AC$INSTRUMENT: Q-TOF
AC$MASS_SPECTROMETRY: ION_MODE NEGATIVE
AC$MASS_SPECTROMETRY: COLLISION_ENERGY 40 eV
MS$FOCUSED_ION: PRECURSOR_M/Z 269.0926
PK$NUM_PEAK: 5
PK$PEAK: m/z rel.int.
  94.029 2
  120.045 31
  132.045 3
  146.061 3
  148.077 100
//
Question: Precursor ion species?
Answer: [M-H]-
Question: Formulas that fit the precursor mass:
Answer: C15H14N2O3 (-2.1 ppm), C10H17F3N2OS (-5.5 ppm), C13H13F3N2O (+7.0 ppm); 28 CHNOPSFCl formulas within 10 ppm
Question: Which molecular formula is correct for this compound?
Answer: C15H14N2O3
Question: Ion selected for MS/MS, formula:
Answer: C15H13N2O3-
Question: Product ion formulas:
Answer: 148.077 C9H10NO-; 146.061 C9H8NO-; 132.045 C8H6NO-; 120.045 C7H6NO-
Question: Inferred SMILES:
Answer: O=C(c1ncccc1O)N1CCCc2cccc(O)c21
Question: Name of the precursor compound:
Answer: 1-(3-hydroxypyridine-2-carbonyl)-1,2,3,4-tetrahydroquinolin-8-ol
